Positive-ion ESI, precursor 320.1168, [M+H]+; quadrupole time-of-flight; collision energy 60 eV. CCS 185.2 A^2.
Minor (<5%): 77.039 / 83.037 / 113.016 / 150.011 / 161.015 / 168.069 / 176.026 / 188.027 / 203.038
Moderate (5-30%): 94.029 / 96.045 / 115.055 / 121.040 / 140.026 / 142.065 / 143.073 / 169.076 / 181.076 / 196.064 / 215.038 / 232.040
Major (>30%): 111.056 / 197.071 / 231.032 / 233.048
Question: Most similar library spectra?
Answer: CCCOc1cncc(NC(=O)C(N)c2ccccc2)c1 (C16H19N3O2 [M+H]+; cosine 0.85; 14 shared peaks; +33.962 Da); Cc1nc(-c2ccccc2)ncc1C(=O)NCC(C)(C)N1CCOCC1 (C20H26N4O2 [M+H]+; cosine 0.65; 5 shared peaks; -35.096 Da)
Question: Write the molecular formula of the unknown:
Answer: C16H18ClN3O2
Question: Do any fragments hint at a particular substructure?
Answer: 77.039 = phenyl
Question: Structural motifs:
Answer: amide, primary amine, benzene ring, pyridine, aryl chloride
Question: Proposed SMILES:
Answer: CCCOc1cncc(NC(=O)C(N)c2cccc(Cl)c2)c1
Question: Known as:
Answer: 2-amino-2-(3-chlorophenyl)-N-(5-propoxypyridin-3-yl)acetamide
